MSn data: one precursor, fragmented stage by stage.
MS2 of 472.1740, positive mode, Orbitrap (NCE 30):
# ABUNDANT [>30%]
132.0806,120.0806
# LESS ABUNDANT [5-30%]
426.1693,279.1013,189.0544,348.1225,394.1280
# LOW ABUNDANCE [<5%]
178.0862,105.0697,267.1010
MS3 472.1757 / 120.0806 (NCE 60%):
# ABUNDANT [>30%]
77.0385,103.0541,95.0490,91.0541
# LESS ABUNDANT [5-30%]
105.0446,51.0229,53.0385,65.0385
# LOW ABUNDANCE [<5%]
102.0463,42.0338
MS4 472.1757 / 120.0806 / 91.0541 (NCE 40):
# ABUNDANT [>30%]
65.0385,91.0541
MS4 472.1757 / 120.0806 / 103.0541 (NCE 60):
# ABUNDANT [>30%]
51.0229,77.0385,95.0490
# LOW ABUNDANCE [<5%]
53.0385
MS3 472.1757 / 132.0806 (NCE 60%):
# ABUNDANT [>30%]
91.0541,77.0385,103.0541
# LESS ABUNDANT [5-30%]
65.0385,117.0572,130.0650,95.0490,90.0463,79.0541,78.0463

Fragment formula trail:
C28H26NO6+, minus C20H16O6 gives C8H10N+, minus CH3N gives C7H7+
C28H26NO6+, minus C20H16O6 gives C8H10N+, minus H3N gives C8H7+
C28H26NO6+, minus C19H16O6 gives C9H10N+
Precursor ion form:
[M+H]+
Which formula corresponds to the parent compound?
C28H25NO6
Elucidated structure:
Cc1c(Cc2ccccc2)c(=O)oc2cc(OCC(=O)NC(Cc3ccccc3)C(=O)O)ccc12
